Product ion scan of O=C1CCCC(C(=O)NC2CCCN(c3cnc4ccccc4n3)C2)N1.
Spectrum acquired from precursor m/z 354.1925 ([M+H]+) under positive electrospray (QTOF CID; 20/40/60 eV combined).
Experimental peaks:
{"Mz": [98.060, 112.076, 129.045, 131.061, 158.072, 170.072, 183.083, 184.088, 212.119, 229.145, 239.129, 354.193], "rel_int": [10, 6, 12, 4, 19, 4, 4, 20, 58, 6, 4, 100], "annotation": ["C5H8NO+", "C6H10NO+", "C8H5N2+", "C8H7N2+", "C9H8N3+", "C10H8N3+", "", "C11H10N3+", "C13H14N3+", "C13H17N4+", "C14H15N4+", "C19H24N5O2+"]}
